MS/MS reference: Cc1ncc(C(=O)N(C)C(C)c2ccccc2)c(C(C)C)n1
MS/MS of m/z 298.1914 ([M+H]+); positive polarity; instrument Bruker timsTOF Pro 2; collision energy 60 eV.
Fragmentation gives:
[105.0706 999],
[77.0391 550],
[133.0768 436],
[79.0547 428],
[103.0550 427],
[121.0766 364],
[94.0658 223],
[80.0509 222]
